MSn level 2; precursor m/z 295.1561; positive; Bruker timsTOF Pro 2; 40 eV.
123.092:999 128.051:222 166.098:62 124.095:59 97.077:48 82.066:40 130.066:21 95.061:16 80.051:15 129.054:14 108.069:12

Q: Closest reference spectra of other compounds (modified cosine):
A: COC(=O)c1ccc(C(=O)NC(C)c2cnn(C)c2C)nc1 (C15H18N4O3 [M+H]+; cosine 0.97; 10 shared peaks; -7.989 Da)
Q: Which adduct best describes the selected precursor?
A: [M+H]+
Q: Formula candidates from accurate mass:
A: C17H18N4O (+2.6 ppm), C17H26S2 (+4.2 ppm), C14H22N4OS (-8.9 ppm); 21 CHNOPSFCl formulas within 10 ppm
Q: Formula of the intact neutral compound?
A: C17H18N4O
Q: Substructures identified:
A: amide; benzene ring; pyridine; pyrazole
Q: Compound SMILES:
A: Cc1c(C(C)NC(=O)c2ccc3ccccc3n2)cnn1C
